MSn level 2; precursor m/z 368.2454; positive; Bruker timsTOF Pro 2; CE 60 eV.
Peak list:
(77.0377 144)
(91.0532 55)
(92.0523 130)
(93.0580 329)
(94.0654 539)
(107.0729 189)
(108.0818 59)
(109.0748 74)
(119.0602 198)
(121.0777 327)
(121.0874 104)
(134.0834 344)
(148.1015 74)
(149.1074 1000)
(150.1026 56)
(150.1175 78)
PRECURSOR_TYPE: [M+H]+
MONOISOTOPIC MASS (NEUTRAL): 367.2372
What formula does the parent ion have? C21H30N5O+
Interpreted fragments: 149.1074 C9H13N2+, 134.0834 C8H10N2+, 121.0777 C7H9N2+, 119.0602 C7H7N2+, 107.0729 C7H9N+, 94.0654 C6H8N+, 93.0580 C6H7N+, 77.0377 C6H5+
m/z 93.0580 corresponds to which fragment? C6H7N+
The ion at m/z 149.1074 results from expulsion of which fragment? C12H17N3O
Top-ranked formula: C21H29N5O
Count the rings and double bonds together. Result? 10
Which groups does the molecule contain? amide, tertiary amine, pyridine, piperidine
Report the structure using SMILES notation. O=C(Nc1ccc(C)cn1)C1CCN(Cc2ccc(N(C)CC)nc2)CC1
